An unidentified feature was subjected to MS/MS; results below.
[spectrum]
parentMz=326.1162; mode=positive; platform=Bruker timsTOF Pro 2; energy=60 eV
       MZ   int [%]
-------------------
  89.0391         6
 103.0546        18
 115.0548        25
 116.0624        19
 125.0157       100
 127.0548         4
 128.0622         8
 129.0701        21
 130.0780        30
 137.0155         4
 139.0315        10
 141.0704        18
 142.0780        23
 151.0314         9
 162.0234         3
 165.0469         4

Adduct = [M+H]+
Formula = C16H20ClNO4
Smiles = c1ccc(C2(C(=O)NC(CC)C(=O)O)CCOCC2)c(Cl)c1
